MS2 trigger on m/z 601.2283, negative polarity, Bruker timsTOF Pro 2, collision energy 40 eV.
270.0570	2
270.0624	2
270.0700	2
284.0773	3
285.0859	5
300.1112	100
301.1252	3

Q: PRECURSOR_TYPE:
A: [2M-H]-
Q: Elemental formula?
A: C14H15N5O3
Q: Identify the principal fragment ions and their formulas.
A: 300.1112 C14H14N5O3-
Q: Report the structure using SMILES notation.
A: COc1ccc(CNc2nc(=O)c3cn[nH]c3[nH]2)cc1OC
